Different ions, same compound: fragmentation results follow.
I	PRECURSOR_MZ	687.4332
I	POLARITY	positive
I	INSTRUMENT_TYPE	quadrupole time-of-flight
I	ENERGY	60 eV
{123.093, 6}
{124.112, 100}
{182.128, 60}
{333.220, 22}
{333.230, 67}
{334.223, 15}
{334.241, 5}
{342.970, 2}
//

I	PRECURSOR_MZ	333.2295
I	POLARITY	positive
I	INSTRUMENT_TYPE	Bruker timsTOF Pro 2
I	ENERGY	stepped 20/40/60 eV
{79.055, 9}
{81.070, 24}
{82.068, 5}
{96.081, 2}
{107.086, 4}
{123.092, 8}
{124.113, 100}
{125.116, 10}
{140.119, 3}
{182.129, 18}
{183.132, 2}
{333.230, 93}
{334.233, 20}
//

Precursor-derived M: 332.2220 from 687.4332 as [2M+Na]+; 332.2222 from 333.2295 as [M+H]+.
Top-ranked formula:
C18H28N4O2
Major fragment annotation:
from the [M+H]+ precursor, 182.129 C9H16N3O+, 124.113 C8H14N+, 123.092 C7H11N2+, 81.070 C6H9+, 79.055 C6H7+
Identify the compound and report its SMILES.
Cc1nc(CC2CCCN(C(=O)C3CC4CCCCC4N3)C2)no1
Identify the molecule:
2-{3-[(5-methyl-1,2,4-oxadiazol-3-yl)methyl]piperidine-1-carbonyl}-octahydro-1H-indole
